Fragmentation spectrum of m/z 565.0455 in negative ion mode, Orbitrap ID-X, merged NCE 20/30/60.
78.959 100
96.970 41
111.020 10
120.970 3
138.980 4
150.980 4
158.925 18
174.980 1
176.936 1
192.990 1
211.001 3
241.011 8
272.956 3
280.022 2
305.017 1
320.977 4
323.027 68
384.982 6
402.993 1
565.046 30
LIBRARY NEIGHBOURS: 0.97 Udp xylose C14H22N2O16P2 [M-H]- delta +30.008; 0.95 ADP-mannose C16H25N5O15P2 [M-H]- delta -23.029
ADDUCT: [M-H]-
FORMULA: C15H24N2O17P2
DIAGNOSTIC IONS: 96.970 = dihydrogen phosphate; 78.959 = metaphosphate
CLASS: Pyrimidine nucleotide sugars
NP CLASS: Carbohydrates > Aminosugars and aminoglycosides > Aminosugars
NAME: UDP-D-glucose
SMILES: C1(O)C(COP(=O)(O)OP(=O)(O)OC2OC(CO)C(O)C(O)C2O)OC(n2ccc(=O)[nH]c2=O)C1O
REPORTED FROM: Streptomyces hygroscopicus, Homo sapiens, Glycine max, Escherichia coli, among others
